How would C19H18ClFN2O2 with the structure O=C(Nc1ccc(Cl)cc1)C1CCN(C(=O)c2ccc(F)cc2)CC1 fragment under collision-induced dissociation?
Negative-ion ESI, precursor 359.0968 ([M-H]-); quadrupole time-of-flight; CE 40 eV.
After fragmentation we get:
126.0119:100% [C6H5ClN-]
138.0359:43% [C7H5FNO-]
95.0309:33% [C6H4F-]
206.0978:9%
220.0533:8% [C12H11ClNO-]
204.0823:7%
232.0787:5% [C13H11FNO2-]
359.0969:2% [C19H17ClFN2O2-]
Ion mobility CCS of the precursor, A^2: 191.0
